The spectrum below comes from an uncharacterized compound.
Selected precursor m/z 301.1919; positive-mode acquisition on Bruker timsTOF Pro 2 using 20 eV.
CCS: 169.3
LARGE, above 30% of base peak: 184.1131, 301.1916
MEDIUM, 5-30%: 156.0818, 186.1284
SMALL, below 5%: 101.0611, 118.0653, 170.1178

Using [M+H]+, the arithmetic 301.1919 - 1.0073 gives 300.1846 Da for M.
There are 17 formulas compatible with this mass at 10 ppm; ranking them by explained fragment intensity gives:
C18H24N2O2 +2.8 ppm, 100%
C9H26FN6O2P +2.4 ppm, 97%
C8H22F2N8O2 +4.1 ppm, 92%
C11H21FN8O +8.0 ppm, 92%
C11H24N8S +0.5 ppm, 3%
Result: C18H24N2O2 explains the most MS/MS signal at +2.8 ppm, RDBE 8.
Formulas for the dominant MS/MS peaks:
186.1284 C13H16N+, loss of C5H9NO2
184.1131 C13H14N+, loss of C5H11NO2
156.0818 C11H10N+, loss of C7H15NO2
For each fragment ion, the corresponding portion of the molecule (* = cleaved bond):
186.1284 *CCCCC(*)c1cc2ccccc2[nH]1
184.1131 *CCCCC(*)c1cc2ccccc2[nH]1
156.0818 *CCC(*)c1cc2ccccc2[nH]1
Hence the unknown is O=C(O)CCCCN1CCCCC1c1cc2ccccc2[nH]1, corresponding to C18H24N2O2.
